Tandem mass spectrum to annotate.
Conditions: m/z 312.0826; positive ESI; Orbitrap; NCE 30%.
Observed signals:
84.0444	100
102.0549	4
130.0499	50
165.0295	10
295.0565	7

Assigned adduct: [M+H]+. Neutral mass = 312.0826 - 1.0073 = 311.0753 Da.
My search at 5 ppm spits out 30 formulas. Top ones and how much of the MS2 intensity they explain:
C12H13N3O7 -0.1 ppm, 100%
C10H15F2N3O4S +0.6 ppm, 94%
C11H19FNO4PS -1.0 ppm, 100%
C13H14FN3O3S +4.3 ppm, 96%
C13H9N7O3 -4.4 ppm, 96%
Tie-break: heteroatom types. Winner C12H13N3O7 (-0.1 ppm, RDBE 8); runner-up C11H19FNO4PS needs more element kinds.
Main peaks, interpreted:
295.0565 C12H11N2O7+, loss of ammonia (H3N)
165.0295 C7H5N2O3+, loss of C5H9NO4
130.0499 C5H8NO3+, loss of C7H6N2O4
102.0549 C4H8NO2+, loss of C8H6N2O5
84.0444 C4H6NO+, loss of C8H8N2O6
Cleavage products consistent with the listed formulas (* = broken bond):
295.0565 *C(CCC(=O)Nc1ccc([N+](=O)[O-])c(C(=O)O)c1)C(=O)O
165.0295 *Nc1ccc([N+](*)=O)c(C(=O)O)c1
130.0499 *C(=O)CCC(N)C(=O)O
102.0549 *CCC(N)C(=O)O
Pretty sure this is NC(CCC(=O)Nc1ccc([N+](=O)[O-])c(C(=O)O)c1)C(=O)O - formula checks out as C12H13N3O7.
